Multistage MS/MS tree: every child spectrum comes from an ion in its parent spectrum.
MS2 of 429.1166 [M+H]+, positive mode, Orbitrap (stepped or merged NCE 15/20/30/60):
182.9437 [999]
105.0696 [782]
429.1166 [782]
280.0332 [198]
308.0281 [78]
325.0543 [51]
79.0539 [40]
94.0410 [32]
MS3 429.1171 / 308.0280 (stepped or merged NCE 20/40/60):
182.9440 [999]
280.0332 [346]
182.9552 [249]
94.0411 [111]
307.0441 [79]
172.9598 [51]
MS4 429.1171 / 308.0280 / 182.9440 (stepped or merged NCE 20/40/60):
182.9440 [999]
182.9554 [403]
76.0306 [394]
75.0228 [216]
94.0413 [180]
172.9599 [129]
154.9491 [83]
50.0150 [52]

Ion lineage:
C22H26BrN2O2+, minus C8H11N gives C14H15BrNO2+, minus C7H11NO gives C7H4BrO+
1. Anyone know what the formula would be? C22H25BrN2O2
2. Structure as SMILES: Cc1ccccc1CNC(=O)C1(C)CCCN(C(=O)c2ccccc2Br)C1
